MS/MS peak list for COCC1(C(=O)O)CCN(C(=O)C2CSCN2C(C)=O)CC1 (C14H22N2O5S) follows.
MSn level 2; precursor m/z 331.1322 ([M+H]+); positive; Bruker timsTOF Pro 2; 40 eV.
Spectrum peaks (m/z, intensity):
88.022:999 90.019:32 96.080:55 124.076:74 128.108:23 130.033:121 156.102:87 157.107:51 158.029:38 174.109:24 174.112:22
Ion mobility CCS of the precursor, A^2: 170.8
